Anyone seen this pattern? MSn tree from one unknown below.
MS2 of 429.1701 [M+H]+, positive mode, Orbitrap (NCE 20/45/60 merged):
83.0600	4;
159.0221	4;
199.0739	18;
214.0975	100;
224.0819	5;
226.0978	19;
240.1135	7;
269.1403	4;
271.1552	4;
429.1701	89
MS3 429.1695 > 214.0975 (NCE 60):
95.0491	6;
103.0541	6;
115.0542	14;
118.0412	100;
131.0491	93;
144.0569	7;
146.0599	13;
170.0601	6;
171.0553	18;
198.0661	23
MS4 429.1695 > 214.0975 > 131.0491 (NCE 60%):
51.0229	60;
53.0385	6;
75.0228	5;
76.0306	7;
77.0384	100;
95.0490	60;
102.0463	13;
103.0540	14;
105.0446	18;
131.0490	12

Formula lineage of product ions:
C20H25N6O3S+ -(C8H13N3O2S)-> C12H12N3O+
Question: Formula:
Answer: C20H24N6O3S
Question: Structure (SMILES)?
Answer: n1nc(N2CC(N(C)S(=O)(=O)c3c(C)n[nH]c3C)C2)ccc1-c1ccccc1OC
